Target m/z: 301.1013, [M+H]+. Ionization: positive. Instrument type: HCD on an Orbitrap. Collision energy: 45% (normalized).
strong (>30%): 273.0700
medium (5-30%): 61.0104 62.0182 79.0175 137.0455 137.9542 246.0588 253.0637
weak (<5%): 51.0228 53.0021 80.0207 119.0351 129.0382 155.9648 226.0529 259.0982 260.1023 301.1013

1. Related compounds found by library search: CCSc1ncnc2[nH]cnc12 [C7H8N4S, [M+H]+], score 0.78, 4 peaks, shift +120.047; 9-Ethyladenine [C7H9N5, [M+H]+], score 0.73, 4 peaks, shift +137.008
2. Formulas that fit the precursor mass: C11H19F3N2S2 (-0.5 ppm), C11H19F2O5P (+0.7 ppm), C14H10F2N6 (+1.7 ppm), C7H18FN6O2PS (+2.2 ppm), C8H20N4O4S2 (+4.8 ppm); 23 CHNOPSFCl formulas within 5 ppm
3. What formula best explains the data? C14H10F2N6
4. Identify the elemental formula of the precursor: C14H11F2N6+
5. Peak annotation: 273.0700 C12H7F2N6+, 253.0637 C12H6FN6+, 246.0588 C11H6F2N5+
6. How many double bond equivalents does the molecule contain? 12
7. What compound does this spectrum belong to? Cruzain-IN-1
8. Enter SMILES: CCn1cnc2c(Nc3cc(F)cc(F)c3)nc(C#N)nc21
